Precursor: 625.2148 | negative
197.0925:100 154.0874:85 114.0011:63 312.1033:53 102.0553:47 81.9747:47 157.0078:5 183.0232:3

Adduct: [2M-H]-
Formula: C13H19N3O4S
Fragments: 197.0925 C9H13N2O3-, 183.0232 C7H7N2O2S-, 157.0078 C5H5N2O2S-, 154.0874 C8H12NO2-, 114.0011 C4H4NOS-, 102.0553 C4H8NO2-, 81.9747 C3NS-
Smiles: C(=O)(NC1CC(N(CC)CC(=O)O)C1)c1cc(OC)ns1
Instrument: Bruker timsTOF Pro 2
Collision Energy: 60 eV
Ccs: 254.2
